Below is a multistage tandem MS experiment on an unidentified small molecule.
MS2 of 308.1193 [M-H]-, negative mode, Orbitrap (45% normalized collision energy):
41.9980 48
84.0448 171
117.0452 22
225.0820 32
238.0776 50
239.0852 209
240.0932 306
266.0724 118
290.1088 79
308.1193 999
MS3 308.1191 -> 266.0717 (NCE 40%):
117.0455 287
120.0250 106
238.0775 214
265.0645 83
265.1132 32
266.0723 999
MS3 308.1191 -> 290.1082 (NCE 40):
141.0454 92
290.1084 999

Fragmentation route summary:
C18H15FN3O- -(H2O)-> C18H13FN3-
formula: C18H16FN3O
smiles: Cc1ccn2c(NC(=O)C3CC3)c(-c3ccc(F)cc3)nc2c1
name: N-[2-(4-fluorophenyl)-7-methylimidazo[1,2-a]pyridin-3-yl]cyclopropanecarboxamide
